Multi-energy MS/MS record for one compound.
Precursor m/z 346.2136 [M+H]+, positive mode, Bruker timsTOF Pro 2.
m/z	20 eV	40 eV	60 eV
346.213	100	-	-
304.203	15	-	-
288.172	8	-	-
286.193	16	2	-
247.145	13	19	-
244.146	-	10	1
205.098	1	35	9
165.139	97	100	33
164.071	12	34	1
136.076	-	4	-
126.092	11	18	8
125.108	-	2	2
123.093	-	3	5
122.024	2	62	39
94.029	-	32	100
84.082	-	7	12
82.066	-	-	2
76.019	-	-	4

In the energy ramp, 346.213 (C19H28N3O3+) starts as the base peak and 94.029 (C5H4NO+) ends as it.
Question: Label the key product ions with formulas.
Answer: 304.203 C17H26N3O2+, 286.193 C17H24N3O+, 247.145 C14H19N2O2+, 205.098 C11H13N2O2+, 165.139 C10H17N2+, 164.071 C9H10NO2+, 126.092 C7H12NO+, 122.024 C6H4NO2+
Question: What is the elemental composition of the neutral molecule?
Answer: C19H27N3O3
Question: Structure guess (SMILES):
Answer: CC(=O)N(CC1CCCN1C(=O)c1cncc(OC(C)C)c1)C1CC1
